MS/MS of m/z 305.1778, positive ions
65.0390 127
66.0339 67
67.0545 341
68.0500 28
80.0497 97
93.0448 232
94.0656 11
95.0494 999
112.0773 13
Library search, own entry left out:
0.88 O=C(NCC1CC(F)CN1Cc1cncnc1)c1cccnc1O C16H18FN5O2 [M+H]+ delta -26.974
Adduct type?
[M+H]+
Write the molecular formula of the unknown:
C16H21FN4O
Top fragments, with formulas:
95.0494 C6H7O+; 93.0448 C5H5N2+; 67.0545 C5H7+
In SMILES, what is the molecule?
O=C(NCC1CC(F)CN1Cc1cncnc1)C1=CCCC1
Instrument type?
Bruker timsTOF Pro 2
CE:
60 eV
CCS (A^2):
170.1
